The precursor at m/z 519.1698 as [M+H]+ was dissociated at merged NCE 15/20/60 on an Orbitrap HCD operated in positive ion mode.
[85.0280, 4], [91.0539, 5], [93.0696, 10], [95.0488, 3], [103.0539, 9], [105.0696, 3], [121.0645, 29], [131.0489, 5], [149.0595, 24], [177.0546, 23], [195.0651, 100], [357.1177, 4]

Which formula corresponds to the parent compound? C22H30O14
To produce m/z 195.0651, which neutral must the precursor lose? C12H20O10
Predicted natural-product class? Terpenoids > Monoterpenoids
Structure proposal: C=CC1C2=CCOC(=O)C2=COC1OC1OC(COC2OC(CO)C(O)C(O)C2O)C(O)C(O)C1O
Chemical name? 6'-O-beta-D-Glucosylgentiopicroside
